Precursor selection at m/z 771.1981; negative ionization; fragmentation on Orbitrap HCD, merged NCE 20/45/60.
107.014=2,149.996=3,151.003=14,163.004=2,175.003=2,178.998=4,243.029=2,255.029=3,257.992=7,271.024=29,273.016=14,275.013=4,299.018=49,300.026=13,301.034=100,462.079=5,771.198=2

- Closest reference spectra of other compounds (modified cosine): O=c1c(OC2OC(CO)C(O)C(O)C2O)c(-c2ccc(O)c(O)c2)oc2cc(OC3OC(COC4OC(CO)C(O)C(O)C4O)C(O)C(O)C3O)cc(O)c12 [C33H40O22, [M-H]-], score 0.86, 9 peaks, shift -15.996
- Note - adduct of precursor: [M-H]-
- Write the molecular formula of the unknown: C33H40O21
- What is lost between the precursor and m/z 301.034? C18H30O14
- Which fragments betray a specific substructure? 151.003 = flavonoid A-ring RDA ion (1,3A-)
- Please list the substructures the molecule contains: phenol, alcohol, glycoside, benzene ring
- Please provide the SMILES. CC1OC(Oc2c(-c3ccc(O)c(O)c3)oc3cc(OC4OC(CO)C(O)C(O)C4O)cc(O)c3c2=O)C(O)C(O)C1OC1OC(CO)C(O)C(O)C1O
